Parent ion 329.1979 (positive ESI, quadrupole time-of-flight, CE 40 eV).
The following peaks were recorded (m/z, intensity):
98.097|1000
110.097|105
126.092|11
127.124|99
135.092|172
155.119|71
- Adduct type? [M+H]+
- Deduce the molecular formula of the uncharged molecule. C18H24N4O2
- Predicted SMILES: Cc1ccccc1Cc1nnc(CN2CCCCC2(C)C(N)=O)o1
